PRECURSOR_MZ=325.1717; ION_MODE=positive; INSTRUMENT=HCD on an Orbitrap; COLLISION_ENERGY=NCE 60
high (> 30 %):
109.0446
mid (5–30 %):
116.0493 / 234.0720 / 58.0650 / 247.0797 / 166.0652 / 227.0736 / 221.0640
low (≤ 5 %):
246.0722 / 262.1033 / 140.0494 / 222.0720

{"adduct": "[M+H]+", "formula": "C20H21FN2O", "rdbe": "11", "smiles": "CN(C)CCCC1(c2ccc(F)cc2)OCc2cc(C#N)ccc21", "name": "Escitalopram"}
